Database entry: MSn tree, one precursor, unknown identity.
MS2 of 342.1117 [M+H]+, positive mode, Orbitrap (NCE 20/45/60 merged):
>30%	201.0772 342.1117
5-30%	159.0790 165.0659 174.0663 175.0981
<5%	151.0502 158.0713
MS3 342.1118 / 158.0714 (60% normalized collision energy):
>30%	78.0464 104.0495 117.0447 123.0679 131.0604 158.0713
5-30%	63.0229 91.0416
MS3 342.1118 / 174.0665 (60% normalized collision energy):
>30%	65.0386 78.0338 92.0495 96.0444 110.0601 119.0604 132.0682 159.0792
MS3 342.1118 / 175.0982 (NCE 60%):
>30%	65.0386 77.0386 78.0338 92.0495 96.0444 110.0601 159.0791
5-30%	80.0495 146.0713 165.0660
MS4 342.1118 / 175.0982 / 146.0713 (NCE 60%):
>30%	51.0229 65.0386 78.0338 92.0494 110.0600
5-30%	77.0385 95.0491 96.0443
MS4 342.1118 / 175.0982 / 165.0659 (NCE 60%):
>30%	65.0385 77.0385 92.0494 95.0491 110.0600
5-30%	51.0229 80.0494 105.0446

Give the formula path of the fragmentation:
C17H17ClN5O+, minus C8H9ClN2O gives C9H8N3+
C17H17ClN5O+, minus C8H6ClNO gives C9H11N4+, minus CH3N gives C8H8N3+
1. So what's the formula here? C17H16ClN5O
2. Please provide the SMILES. O=C(NCc1cccc(Cl)c1)NCc1ccnc(-n2ccnc2)c1
